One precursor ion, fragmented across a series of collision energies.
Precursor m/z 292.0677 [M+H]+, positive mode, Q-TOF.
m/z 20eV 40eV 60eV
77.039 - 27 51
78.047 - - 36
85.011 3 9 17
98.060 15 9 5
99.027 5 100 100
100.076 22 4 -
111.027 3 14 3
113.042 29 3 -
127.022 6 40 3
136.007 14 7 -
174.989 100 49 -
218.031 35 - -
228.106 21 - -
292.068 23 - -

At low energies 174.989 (C6H7O2S2+) dominates the spectrum; 99.027 (C5H7S+) does so at high energies.
Which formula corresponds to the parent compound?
C11H17NO4S2
Suggested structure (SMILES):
CCc1ccc(S(=O)(=O)N2CCOC(CO)C2)s1
